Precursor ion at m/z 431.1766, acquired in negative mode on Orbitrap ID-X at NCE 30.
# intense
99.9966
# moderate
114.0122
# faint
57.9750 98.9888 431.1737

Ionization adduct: [M-H]-. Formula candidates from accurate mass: C14H25F5N8S (-1.0 ppm), C21H28N4O4S (+1.7 ppm), C19H36ClF2O2PS (+2.0 ppm), C16H26ClF5N6 (+2.6 ppm), C20H30ClF5O2 (-3.6 ppm); 85 CHNOPSFCl formulas within 5 ppm. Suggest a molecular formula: C21H28N4O4S. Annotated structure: COc1ccc(C(c2sc3ncnn3c2O)N(C)C2CCCCC2)c(OC)c1OC. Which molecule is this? 5-[[cyclohexyl(methyl)amino](2,3,4-trimethoxyphenyl)methyl][1,3]thiazolo[3,2-b][1,2,4]triazol-6-ol.
